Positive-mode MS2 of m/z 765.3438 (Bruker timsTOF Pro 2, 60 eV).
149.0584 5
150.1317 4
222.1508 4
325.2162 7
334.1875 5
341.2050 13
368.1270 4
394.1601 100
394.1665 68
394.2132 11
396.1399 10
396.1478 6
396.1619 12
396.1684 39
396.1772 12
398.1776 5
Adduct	[2M+Na]+
Formula	C21H26ClN3O
Fragments	334.1875 C19H25N3NaO+
Groups	amide, benzene ring, pyridine, aryl chloride
Name	6-(7-tert-butyl-1,2,3,4-tetrahydroisoquinolin-2-yl)-5-chloro-N,N-dimethylpyridine-3-carboxamide
Smiles	CN(C)C(=O)c1cnc(N2CCc3ccc(C(C)(C)C)cc3C2)c(Cl)c1
